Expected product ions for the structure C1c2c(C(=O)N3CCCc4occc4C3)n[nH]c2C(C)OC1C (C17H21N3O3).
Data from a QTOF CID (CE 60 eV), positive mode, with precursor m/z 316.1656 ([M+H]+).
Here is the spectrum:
67.019:25[C4H3O+] 77.040:425[C6H5+] 80.050:41[C5H6N+] 91.055:284[C7H7+] 93.071:114[C7H9+] 95.050:31[C6H7O+] 103.055:67[C8H7+] 121.066:107[C8H9O+] 135.056:999[C7H7N2O+] 179.082:218[C9H11N2O2+]
Ion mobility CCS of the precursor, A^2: 174.0
